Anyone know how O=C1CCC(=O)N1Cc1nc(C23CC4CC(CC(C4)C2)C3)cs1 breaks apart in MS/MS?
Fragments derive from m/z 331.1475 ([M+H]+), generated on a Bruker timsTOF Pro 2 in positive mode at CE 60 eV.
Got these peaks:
dominant (30-100%): [192.097 232.116]
intermediate (5-30%): [135.027 149.042 91.055 150.047 112.031 191.086]
minor (0-5%): [331.148 135.117 79.055 99.027 114.050 159.117 151.056 152.054 163.057 129.070 105.070 117.070]
Collision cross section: 178.5
